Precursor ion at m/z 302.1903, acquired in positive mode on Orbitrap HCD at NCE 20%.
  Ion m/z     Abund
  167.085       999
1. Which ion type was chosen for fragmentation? [M+H]+
2. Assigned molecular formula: C22H23N
3. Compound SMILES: CC(Cc1ccccc1)NC(c1ccccc1)c1ccccc1
4. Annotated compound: N-Benzhydryl-alpha-methylphenethylamine
